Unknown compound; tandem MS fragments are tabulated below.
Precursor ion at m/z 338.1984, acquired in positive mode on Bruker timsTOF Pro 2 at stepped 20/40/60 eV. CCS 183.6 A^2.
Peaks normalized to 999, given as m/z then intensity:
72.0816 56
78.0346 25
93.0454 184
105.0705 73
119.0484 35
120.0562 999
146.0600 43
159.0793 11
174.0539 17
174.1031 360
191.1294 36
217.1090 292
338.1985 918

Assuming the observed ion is [M+H]+, M is 338.1984 - 1.0073 = 337.1911 Da.
22 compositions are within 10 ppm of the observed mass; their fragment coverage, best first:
C16H24FN5O2 -0.8 ppm, 100%
C17H28N3O2P -2.3 ppm, 100%
C19H23N5O +2.6 ppm, 100%
Coverage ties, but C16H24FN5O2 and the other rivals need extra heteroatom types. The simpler C19H23N5O is right (+2.6 ppm; RDBE 11).
Here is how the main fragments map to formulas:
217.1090 C11H13N4O+, loss of C8H11N
174.1031 C10H12N3+, loss of C9H12N2O
146.0600 C9H8NO+, loss of C10H16N4
120.0562 C6H6N3+, loss of C13H18N2O
105.0705 C8H9+, loss of C11H15N5O
93.0454 C5H5N2+, loss of C14H19N3O
72.0816 C4H10N+, loss of C15H14N4O
Fragments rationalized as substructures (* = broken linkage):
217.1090 *C(=O)NC(c1nnc2ccccn12)C(C)C
174.1031 *C(c1nnc2ccccn12)C(C)C
146.0600 *C(=O)NCc1ccc(C)cc1
120.0562 *c1nnc2ccccn12
Spectrum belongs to 3-(2-methyl-1-{[1,2,4]triazolo[4,3-a]pyridin-3-yl}propyl)-1-[(4-methylphenyl)methyl]urea (C19H23N5O); structure given as Cc1ccc(CNC(=O)NC(c2nnc3ccccn23)C(C)C)cc1.
